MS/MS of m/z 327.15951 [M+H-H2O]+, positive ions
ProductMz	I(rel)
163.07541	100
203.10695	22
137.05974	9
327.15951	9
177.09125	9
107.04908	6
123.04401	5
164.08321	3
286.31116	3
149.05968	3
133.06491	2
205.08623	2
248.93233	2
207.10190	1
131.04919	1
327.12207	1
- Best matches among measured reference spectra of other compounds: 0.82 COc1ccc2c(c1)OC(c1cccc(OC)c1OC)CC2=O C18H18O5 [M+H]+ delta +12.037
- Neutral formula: C20H24O5
- What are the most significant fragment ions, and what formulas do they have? 203.10695 C13H15O2+; 163.07541 C10H11O2+; 137.05974 C8H9O2+
- Which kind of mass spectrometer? Orbitrap ID-X
- Collision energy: NCE 15%
